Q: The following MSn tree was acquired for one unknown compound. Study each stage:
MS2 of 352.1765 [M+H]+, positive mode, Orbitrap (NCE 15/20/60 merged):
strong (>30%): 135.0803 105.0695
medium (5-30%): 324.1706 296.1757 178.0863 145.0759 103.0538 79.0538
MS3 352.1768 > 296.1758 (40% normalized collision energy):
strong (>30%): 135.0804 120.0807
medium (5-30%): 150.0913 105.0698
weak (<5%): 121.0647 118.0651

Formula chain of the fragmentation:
C19H22N5O2+ -(CN2O)-> C18H22N3O+
1. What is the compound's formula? C19H21N5O2
2. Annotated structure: COc1ccc(CCNC(=O)C(Cc2ccccc2)n2cnnn2)cc1
